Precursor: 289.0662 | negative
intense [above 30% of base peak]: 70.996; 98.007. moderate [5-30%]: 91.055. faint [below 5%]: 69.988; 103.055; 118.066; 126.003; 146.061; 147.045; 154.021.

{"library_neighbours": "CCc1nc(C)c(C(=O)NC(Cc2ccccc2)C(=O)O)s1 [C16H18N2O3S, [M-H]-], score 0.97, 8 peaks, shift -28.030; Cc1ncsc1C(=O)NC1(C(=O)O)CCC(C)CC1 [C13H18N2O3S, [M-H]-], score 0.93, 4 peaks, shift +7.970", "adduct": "[M-H]-", "neutral_mass": "290.0725", "formula": "C14H14N2O3S", "precursor_ion": "C14H13N2O3S-", "fragments": "146.061 C9H8NO-; 98.007 C4H4NS-; 91.055 C7H7-", "smiles": "N(C(=O)c1scnc1C)C(Cc1ccccc1)C(=O)O", "name": "(2S)-2-[(4-methyl-1,3-thiazol-5-yl)formamido]-3-phenylpropanoic acid", "instrument": "Bruker timsTOF Pro 2", "collision_energy": "40 eV"}
